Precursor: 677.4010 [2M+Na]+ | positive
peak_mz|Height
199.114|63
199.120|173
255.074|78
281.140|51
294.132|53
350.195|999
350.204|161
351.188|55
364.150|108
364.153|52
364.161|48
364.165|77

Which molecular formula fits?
C18H25N5O
Give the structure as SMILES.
CCc1cc(NC(=O)N2CCCC(Nc3ccccc3)C2)n(C)n1
Instrument:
Bruker timsTOF Pro 2
Collision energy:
40 eV
CCS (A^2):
252.2
